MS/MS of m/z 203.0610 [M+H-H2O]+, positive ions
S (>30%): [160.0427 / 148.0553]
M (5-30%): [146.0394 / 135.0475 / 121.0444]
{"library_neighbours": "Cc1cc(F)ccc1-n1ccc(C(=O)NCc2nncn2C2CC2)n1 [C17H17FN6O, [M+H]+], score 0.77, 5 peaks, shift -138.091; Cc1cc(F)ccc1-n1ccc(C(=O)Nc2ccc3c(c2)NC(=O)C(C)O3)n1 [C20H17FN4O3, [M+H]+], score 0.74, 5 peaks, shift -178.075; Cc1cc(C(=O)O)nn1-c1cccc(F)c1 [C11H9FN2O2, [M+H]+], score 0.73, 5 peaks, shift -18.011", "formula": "C11H9FN2O2", "precursor_ion": "C11H8FN2O+", "fragments": "160.0427 C9H5FN2+, 146.0394 C9H5FN+", "smiles": "c1(-n2ccc(C(=O)O)n2)ccc(F)cc1C", "instrument": "Orbitrap ID-X", "collision_energy": "NCE 45%"}
